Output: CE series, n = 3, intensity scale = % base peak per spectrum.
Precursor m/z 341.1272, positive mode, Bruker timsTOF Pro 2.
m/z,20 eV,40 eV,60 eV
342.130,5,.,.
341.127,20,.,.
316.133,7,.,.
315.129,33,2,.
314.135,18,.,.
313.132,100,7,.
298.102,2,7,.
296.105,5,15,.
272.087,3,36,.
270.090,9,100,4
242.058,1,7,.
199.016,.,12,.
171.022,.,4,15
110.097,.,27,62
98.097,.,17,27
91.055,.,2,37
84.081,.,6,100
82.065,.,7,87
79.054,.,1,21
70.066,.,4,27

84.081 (C5H10N+) becomes the base peak at high energy, while 313.132 (C15H22ClN2O3+) holds that role at low energy.
- Give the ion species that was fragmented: [M+H]+
- Peak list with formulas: 313.132 C15H22ClN2O3+; 296.105 C15H19ClNO3+; 270.090 C13H17ClNO3+; 199.016 C9H8ClO3+; 171.022 C8H8ClO2+; 110.097 C7H12N+; 98.097 C6H12N+; 84.081 C5H10N+
- Formula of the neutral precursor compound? C16H21ClN2O4
- Best-matching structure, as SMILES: CC(C)C1C(=O)NCCN1CCOc1ccc(C(=O)O)cc1Cl
